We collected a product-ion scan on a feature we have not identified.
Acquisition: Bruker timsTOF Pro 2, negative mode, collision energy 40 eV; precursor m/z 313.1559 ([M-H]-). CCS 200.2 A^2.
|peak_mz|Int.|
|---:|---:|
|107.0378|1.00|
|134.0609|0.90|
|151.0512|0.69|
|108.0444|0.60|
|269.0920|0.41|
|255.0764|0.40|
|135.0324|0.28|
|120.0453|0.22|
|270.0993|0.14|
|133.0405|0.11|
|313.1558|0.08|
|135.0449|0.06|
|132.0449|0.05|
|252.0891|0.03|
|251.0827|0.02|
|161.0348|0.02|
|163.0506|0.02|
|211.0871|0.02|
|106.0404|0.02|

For [M-H]- the neutral molecule weighs 313.1559 + 1.0073 = 314.1632.
Filtering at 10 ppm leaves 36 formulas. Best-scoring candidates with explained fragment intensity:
C18H22N2O3 +0.4 ppm, 99%
C12H23N6O2P +3.7 ppm, 100%
C11H19FN8O2 +5.3 ppm, 100%
Result: C18H22N2O3 (+0.4 ppm, RDBE 9). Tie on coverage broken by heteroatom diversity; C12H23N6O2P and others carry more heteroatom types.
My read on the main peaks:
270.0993 C15H14N2O3-, loss of C3H7
269.0920 C15H13N2O3-, loss of C3H8
255.0764 C14H11N2O3-, loss of C4H10
151.0512 C7H7N2O2-, loss of C11H14O
135.0324 C7H5NO2-, loss of C11H16NO
134.0609 C8H8NO-, loss of C10H13NO2
120.0453 C7H6NO-, loss of C11H15NO2
108.0444 C6H6NO-, loss of C12H15NO2
107.0378 C6H5NO-, loss of C12H16NO2
Fragment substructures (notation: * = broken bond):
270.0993 *Oc1ccc(CNC(=O)c2c[nH]c(C)cc2=O)c(C)c1
269.0920 *Oc1ccc(CNC(=O)c2c[nH]c(C)cc2=O)c(C)c1
151.0512 *NC(=O)c1c[nH]c(C)cc1=O
135.0324 *C(=O)c1c[nH]c(C)cc1=O
The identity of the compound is CCCOc1ccc(CNC(=O)c2c[nH]c(C)cc2=O)c(C)c1, formula C18H22N2O3.
